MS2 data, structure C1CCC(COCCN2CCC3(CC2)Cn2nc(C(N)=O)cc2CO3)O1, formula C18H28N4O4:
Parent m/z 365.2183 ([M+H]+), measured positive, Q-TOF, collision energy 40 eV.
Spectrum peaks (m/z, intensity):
365.220 18 C18H29N4O4+
348.193 18 C18H26N3O4+
264.135 6 C13H18N3O3+
263.151 100 C13H19N4O2+
248.140 7 C13H18N3O2+
246.124 76 C13H16N3O2+
224.165 2 C13H22NO2+
208.109 37 C10H14N3O2+
202.098 5 C11H12N3O+
193.097 2 C10H13N2O2+
147.092 17 C9H11N2+
126.092 7 C7H12NO+
122.097 4 C8H12N+
CCS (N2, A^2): 192.0
